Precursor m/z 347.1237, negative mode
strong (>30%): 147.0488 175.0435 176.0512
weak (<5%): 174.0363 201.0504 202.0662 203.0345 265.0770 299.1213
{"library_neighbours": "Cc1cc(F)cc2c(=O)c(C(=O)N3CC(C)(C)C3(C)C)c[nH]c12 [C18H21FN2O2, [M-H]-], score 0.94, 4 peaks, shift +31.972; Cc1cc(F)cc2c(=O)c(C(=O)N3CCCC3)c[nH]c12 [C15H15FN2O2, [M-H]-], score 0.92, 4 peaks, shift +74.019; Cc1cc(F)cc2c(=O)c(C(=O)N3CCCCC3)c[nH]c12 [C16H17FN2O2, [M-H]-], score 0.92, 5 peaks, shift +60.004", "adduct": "[M-H]-", "neutral_mass": "348.1308", "formula": "C18H21FN2O2S", "smiles": "CSC1CCCC1N(C)C(=O)c1c[nH]c2c(C)cc(F)cc2c1=O", "instrument": "Bruker timsTOF Pro 2", "collision_energy": "60 eV", "ccs": "182.2"}
